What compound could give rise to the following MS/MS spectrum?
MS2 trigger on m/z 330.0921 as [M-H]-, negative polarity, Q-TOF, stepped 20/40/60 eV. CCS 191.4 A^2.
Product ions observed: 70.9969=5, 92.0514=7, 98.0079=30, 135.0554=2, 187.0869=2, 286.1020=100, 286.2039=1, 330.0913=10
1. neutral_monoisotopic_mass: 331.0991
2. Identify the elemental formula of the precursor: C16H16N3O3S-
3. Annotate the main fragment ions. 286.1020 C15H16N3OS-; 98.0079 C4H4NS-; 92.0514 C6H6N-
4. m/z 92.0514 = C6H6N-
5. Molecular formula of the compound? C16H17N3O3S
6. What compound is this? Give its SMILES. Cc1csc(C(NC(=O)c2ccc(C(=O)O)c(C)n2)C2CC2)n1
